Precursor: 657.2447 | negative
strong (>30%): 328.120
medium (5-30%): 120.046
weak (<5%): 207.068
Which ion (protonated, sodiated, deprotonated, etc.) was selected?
[2M-H]-
Suggest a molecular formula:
C18H19NO5
Formula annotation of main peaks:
328.120 C18H18NO5-, 120.046 C7H6NO-
What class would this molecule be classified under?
Benzene and substituted derivatives
In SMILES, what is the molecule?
COc1ccc(C(CC(=O)O)NC(=O)c2ccccc2)cc1OC
MS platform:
Bruker timsTOF Pro 2
Collision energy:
20/40/60 eV combined
CCS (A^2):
248.7
